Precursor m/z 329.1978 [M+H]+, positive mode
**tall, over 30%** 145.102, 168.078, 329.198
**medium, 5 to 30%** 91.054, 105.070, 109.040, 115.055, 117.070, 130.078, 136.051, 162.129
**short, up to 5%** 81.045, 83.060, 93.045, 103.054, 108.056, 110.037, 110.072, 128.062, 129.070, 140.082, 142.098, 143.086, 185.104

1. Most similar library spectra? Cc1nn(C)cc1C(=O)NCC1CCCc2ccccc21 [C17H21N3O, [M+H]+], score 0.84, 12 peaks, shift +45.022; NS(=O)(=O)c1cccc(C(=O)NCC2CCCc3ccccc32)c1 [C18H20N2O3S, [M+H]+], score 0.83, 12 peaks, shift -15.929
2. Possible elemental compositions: C18H24N4O2 (+1.8 ppm), C17H29ClN2O2 (-3.8 ppm), C11H21FN10O (+6.5 ppm); 29 CHNOPSFCl formulas within 10 ppm
3. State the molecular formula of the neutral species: C18H24N4O2
4. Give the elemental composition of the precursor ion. C18H25N4O2+
5. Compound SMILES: COCCn1cc(NC(=O)NCC2CCCc3ccccc32)cn1
6. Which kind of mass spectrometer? Bruker timsTOF Pro 2
7. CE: stepped 20/40/60 eV
8. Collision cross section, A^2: 182.5
